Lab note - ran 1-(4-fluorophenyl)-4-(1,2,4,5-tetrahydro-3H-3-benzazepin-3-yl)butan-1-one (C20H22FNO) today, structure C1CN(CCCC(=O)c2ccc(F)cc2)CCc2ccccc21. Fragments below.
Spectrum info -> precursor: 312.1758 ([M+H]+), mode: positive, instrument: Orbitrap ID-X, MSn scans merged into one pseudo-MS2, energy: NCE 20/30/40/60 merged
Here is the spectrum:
intense (over 30%): [123.0240 / 165.0710 / 75.0228 / 312.1759]
moderate (5 to 30%): [113.0396 / 74.0150]
faint (up to 5%): [95.0291]
